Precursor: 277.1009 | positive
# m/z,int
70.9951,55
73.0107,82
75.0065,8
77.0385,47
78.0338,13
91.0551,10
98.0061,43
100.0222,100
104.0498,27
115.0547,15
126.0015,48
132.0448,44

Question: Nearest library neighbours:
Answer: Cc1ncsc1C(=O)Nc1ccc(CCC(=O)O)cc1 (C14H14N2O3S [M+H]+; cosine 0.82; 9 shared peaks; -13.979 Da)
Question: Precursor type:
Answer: [M+H]+
Question: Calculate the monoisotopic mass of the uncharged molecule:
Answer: 276.0932
Question: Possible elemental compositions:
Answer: C8H15F3N2O5 (+1.1 ppm), C14H16N2O2S (+1.4 ppm), C13H21ClO2S (-5.3 ppm), C15H17O3P (+7.6 ppm); 35 CHNOPSFCl formulas within 10 ppm
Question: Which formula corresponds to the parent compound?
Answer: C14H16N2O2S
Question: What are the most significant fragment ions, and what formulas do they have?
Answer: 132.0448 C8H6NO+; 126.0015 C5H4NOS+; 100.0222 C4H6NS+; 98.0061 C4H4NS+; 77.0385 C6H5+
Question: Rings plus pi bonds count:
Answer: 8
Question: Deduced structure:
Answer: Cc1ncsc1C(=O)Nc1cccc(CCCO)c1
Question: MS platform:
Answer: Bruker timsTOF Pro 2
Question: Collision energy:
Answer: 60 eV
Question: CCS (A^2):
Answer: 158.4
